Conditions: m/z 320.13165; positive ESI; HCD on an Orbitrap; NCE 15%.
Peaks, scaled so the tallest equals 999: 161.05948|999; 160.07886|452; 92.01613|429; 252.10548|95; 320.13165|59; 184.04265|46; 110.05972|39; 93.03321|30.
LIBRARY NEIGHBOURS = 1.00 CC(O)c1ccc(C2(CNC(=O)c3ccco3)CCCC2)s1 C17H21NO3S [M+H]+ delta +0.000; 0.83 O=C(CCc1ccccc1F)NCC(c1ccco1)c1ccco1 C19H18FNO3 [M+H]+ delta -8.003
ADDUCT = [M+H]+
CANDIDATE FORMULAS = C11H20F3NO6 (+0.3 ppm), C9H23ClFN5O2S (-0.4 ppm), C17H21NO3S (+0.5 ppm), C14H22FNO4S (-3.1 ppm), C12H22ClN5OS (+3.2 ppm); 21 CHNOPSFCl formulas within 5 ppm
FORMULA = C17H21NO3S
FRAGMENTS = 252.10548 C13H18NO2S+; 184.04265 C8H10NO2S+; 161.05948 C10H9O2+; 160.07886 C7H14NOS+; 92.01613 C2H6NOS+
SMILES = c1ccc(C(CNC(=O)CSC2CCCC2)c2ccco2)o1
